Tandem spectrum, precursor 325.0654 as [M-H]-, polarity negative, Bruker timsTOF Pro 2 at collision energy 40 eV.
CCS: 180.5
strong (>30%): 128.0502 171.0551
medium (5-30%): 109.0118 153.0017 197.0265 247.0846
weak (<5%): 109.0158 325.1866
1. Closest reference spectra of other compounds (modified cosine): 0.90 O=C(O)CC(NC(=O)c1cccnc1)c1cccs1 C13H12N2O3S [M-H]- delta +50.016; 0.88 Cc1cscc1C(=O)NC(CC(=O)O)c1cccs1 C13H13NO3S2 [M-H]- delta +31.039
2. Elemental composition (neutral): C17H14N2O3S
3. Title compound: 3-[(quinolin-6-yl)formamido]-3-(thiophen-2-yl)propanoic acid
4. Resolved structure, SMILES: O=C(O)CC(NC(=O)c1ccc2ncccc2c1)c1cccs1
